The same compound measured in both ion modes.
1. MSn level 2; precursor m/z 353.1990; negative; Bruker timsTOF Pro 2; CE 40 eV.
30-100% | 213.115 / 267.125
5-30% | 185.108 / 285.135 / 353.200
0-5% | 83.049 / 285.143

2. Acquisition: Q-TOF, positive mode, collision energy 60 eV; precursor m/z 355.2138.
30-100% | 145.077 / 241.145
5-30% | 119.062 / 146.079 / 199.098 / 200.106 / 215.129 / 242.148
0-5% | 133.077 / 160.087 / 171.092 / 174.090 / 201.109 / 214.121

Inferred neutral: 354.2063 from 353.1990 as [M-H]-, 354.2065 from 355.2138 as [M+H]+
- Deduce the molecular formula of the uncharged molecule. C20H26N4O2
- Which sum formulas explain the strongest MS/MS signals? from the [M+H]+ precursor, 241.145 C14H17N4+; 215.129 C12H15N4+; 200.106 C13H14NO+; 199.098 C11H11N4+; 174.090 C11H12NO+
- SMILES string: CC(OC1CCCC1)C(=O)Nc1ccc(-c2nnc3n2CCCC3)cc1
- Substance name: 2-(cyclopentyloxy)-N-(4-{5H,6H,7H,8H-[1,2,4]triazolo[4,3-a]pyridin-3-yl}phenyl)propanamide
